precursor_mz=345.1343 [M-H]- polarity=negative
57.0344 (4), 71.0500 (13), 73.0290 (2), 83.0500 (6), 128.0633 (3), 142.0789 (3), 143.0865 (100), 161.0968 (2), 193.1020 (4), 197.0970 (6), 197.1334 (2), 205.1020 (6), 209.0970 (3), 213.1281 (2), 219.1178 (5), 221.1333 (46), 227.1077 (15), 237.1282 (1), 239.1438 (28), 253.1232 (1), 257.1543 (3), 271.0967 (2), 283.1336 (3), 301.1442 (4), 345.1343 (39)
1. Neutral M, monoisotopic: 346.1416
2. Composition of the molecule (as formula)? C19H22O6
3. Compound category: Lipids and lipid-like molecules > Prenol lipids > Diterpenoids
4. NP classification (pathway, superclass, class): Terpenoids / Diterpenoids
5. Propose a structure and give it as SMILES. C=C1CC23CC1(O)CCC2C12C=CC(O)C(C)(C(=O)O1)C2C3C(=O)O
6. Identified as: Gibberellins
7. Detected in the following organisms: Prunus persica, Prunus davidiana, Prunus cerasus, Prunus avium and others
8. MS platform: Orbitrap ID-X, MSn scans merged into one pseudo-MS2
9. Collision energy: NCE 20/30/40/60 merged
